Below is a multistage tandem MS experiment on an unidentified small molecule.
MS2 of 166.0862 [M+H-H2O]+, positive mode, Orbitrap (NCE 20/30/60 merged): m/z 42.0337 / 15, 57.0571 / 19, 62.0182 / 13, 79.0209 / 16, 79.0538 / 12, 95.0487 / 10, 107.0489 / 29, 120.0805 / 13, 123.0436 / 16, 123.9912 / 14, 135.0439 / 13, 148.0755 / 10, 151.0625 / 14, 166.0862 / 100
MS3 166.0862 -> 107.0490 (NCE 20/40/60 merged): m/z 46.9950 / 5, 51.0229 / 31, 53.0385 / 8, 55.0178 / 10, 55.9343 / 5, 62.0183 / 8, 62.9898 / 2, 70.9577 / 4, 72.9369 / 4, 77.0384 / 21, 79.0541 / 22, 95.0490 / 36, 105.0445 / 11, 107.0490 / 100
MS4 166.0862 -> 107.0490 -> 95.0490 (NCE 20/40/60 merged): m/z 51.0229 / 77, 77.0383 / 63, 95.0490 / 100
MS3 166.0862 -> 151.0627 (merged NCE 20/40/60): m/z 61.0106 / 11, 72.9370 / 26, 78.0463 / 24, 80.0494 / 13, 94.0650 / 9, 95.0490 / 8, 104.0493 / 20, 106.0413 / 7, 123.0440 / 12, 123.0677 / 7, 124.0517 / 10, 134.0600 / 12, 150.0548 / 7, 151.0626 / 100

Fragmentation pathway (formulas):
C9H12NO2+ -(C2H5NO)-> C7H7O+ -(C)-> C6H7O+
C9H12NO2+ -(CH3)-> C8H9NO2+
formula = C9H13NO3
np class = Alkaloids / Tyrosine alkaloids / Phenylethylamines
smiles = CNCC(O)c1ccc(O)c(O)c1
name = DL-Adrenaline
reported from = Vicia faba, Homo sapiens, Hemidesmus indicus
